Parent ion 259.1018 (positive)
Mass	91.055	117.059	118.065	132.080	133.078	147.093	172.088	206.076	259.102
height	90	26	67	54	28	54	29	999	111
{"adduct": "[M+H]+", "candidate_formulas": "C13H14N4S (+2.3 ppm), C10H21ClFO2P (-2.5 ppm), C7H16F2N4O2S (-6.5 ppm); 24 CHNOPSFCl formulas within 10 ppm", "formula": "C13H14N4S", "groups": "nitrile; thioether; benzene ring", "smiles": "Cc1ccc(-c2nnc(SCCC#N)n2C)cc1", "instrument": "Bruker timsTOF Pro 2", "collision_energy": "20/40/60 eV combined", "ccs": "157.6"}
